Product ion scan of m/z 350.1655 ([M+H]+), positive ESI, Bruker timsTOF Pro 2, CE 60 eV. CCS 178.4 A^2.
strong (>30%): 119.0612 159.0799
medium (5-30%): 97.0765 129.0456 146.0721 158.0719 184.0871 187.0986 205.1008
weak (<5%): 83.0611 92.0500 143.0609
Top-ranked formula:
C16H23N5O2S
Please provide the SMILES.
CCCS(=O)(=O)N1CCN(Cc2nc(N)c3ccccc3n2)CC1
Any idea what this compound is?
2-{[4-(propane-1-sulfonyl)piperazin-1-yl]methyl}quinazolin-4-amine
